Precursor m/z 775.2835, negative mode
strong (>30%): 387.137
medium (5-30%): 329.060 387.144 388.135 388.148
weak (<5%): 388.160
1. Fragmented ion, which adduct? [2M-H]-
2. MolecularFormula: C20H24N2O4S
3. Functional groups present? lactam; sulfonamide; benzene ring
4. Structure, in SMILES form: CC(C)Oc1ccc(C(C)NS(=O)(=O)c2ccc3c(c2)C(=O)NCC3)cc1
5. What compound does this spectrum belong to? 1-oxo-N-{1-[4-(propan-2-yloxy)phenyl]ethyl}-1,2,3,4-tetrahydroisoquinoline-7-sulfonamide
6. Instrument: Bruker timsTOF Pro 2
7. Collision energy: stepped 20/40/60 eV
8. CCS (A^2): 261.0
